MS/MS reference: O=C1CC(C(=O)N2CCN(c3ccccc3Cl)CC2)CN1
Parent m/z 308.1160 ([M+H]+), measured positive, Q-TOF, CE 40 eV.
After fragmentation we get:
> 279.0902 14%
> 251.0953 14%
> 220.0770 12%
> 208.0527 48%
> 197.0846 78%
> 195.0692 32%
> 194.0608 7%
> 181.0981 8%
> 166.0425 9%
> 154.0424 100%
> 140.0266 7%
> 126.0552 18%
> 124.0762 62%
> 119.0732 20%
> 118.0658 10%
> 98.0606 8%
> 84.0450 40%
> 82.0658 7%
CCS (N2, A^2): 174.8
